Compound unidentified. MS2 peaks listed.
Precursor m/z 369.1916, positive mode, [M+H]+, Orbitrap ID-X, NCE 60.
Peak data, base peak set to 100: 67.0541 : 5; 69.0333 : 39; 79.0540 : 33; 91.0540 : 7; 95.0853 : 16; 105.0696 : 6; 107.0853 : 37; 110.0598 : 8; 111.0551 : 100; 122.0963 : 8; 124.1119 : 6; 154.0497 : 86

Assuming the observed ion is [M+H]+, M is 369.1916 - 1.0073 = 368.1843 Da.
Exam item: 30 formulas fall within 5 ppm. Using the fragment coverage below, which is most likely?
C10H22F2N10O3 -0.3 ppm, 100%
C20H24N4O3 -1.4 ppm, 100%
C11H26FN8O3P -1.7 ppm, 100%
C17H25FN4O4 -4.5 ppm, 100%
Fragment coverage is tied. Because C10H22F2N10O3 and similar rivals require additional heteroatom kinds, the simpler C20H24N4O3 is chosen (-1.4 ppm; RDBE 11).
Going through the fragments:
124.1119 C8H14N+, loss of C12H11N3O3
122.0963 C8H12N+, loss of C12H13N3O3
111.0551 C5H7N2O+, loss of C15H18N2O2
110.0598 C6H8NO+, loss of C14H17N3O2
107.0853 C8H11+, loss of C12H14N4O3
105.0696 C8H9+, loss of C12H16N4O3
95.0853 C7H11+, loss of C13H14N4O3
91.0540 C7H7+, loss of C13H18N4O3
79.0540 C6H7+, loss of C14H18N4O3
So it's O(CC12CCCC1CN(C(=O)c1cc(C3CC3)on1)C2)c1ncc(C)cn1, which fits C20H24N4O3.
